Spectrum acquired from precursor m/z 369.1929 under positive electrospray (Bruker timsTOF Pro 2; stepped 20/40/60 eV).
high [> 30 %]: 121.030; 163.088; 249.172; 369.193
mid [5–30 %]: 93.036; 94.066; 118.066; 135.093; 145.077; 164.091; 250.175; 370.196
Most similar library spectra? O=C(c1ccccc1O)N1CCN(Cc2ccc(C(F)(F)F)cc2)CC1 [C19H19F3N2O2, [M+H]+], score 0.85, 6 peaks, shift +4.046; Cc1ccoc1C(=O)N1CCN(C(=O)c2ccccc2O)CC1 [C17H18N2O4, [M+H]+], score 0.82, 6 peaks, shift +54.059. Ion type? [M+H]+. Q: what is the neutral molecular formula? C20H24N4O3. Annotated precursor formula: C20H25N4O3+. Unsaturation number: 11. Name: 4-{4-[2-methyl-4-(propan-2-yl)pyrimidine-5-carbonyl]piperazine-1-carbonyl}phenol. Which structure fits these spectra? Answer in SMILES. Cc1ncc(C(=O)N2CCN(C(=O)c3ccc(O)cc3)CC2)c(C(C)C)n1.
